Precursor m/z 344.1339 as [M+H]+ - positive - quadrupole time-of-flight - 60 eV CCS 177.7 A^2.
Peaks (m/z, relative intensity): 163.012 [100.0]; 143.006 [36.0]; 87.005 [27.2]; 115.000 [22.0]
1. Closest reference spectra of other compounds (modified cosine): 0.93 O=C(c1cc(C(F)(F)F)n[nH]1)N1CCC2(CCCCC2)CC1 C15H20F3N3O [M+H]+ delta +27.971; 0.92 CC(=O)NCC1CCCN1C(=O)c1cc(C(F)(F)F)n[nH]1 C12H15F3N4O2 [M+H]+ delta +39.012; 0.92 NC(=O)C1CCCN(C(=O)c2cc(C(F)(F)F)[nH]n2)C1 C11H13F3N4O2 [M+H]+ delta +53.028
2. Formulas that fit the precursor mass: C14H16F3N5O2 (+3.0 ppm), C14H25ClF2NO2P (-3.9 ppm), C16H17N5O4 (-4.2 ppm), C13H26FNO4S2 (-6.1 ppm), C12H24F2N3O2PS (-8.4 ppm); 57 CHNOPSFCl formulas within 10 ppm
3. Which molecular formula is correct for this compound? C14H16F3N5O2
4. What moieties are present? amide, pyrazole, trifluoromethyl
5. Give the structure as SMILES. CC(C)C(NC(=O)c1cc(C(F)(F)F)n[nH]1)c1nc(C2CC2)no1
